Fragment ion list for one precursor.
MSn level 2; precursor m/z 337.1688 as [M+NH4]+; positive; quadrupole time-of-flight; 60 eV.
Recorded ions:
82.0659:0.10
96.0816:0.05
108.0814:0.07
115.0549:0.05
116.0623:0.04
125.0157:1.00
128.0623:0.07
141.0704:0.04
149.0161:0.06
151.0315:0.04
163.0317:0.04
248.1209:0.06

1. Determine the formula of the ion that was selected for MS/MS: C16H25N4O2S+
2. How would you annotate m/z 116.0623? C9H8+
3. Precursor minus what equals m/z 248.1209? C3H7NO2
4. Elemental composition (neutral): C16H21N3O2S
5. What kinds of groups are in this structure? urea; benzene ring; thiazole
6. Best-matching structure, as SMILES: CCOc1ccc(CNC(=O)N(C)Cc2nccs2)cc1C
